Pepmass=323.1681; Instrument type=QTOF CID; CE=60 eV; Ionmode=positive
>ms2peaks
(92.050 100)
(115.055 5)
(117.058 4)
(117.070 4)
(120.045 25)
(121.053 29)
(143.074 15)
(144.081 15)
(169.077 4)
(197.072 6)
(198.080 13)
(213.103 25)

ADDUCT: [M+H]+
FORMULA: C16H20F2N4O
SMILES: c1(C)c(C(=O)NCC(F)(F)CN)cc(C)n1Cc1ccncc1
NAME: N-(3-amino-2,2-difluoropropyl)-2,5-dimethyl-1-[(pyridin-4-yl)methyl]-1H-pyrrole-3-carboxamide
